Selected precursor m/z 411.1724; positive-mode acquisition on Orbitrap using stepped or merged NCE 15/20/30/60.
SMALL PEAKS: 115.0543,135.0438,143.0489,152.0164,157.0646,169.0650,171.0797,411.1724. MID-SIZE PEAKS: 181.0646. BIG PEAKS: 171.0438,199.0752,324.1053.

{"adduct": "[M+H]+", "neutral_mass": "410.1664", "precursor_ion": "C23H27N2O3S+", "fragments": "324.1053 C19H18NO2S+, 199.0752 C13H11O2+, 171.0438 C11H7O2+", "neutral_losses": "C4H9NO (morpholine) to 324.1053", "formula": "C23H26N2O3S", "rdbe": "12", "groups": "amide; tertiary amine; benzene ring; morpholine; thiophene", "smiles": "CCOc1ccc2ccccc2c1C(=O)NCC(c1cccs1)N1CCOCC1"}
